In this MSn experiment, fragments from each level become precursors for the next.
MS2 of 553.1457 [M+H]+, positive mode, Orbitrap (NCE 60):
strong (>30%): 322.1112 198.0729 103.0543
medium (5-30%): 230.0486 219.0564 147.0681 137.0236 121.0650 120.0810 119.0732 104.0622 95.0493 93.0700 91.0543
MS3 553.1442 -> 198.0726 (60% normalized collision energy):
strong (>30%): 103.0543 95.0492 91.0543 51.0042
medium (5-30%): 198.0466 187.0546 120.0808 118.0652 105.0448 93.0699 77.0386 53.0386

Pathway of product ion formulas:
C28H24ClF2N4O4+ -(C18H14ClN3O3)-> C10H10F2NO+
{"formula": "C28H23ClF2N4O4", "smiles": "Cc1cnc(Cl)nc1-c1ccc(N(Cc2ccc(CNC(=O)C(F)F)cc2)C(=O)c2ccc(O)cc2O)cc1"}
